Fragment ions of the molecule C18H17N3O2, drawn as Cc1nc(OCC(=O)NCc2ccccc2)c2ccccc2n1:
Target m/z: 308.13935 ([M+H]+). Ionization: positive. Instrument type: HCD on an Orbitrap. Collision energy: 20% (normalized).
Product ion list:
minor: 173.07098 [C10H9N2O+]
moderate: 161.07083 [C9H9N2O+], 201.06564 [C11H9N2O2+]
major: 308.13909 [C18H18N3O2+]
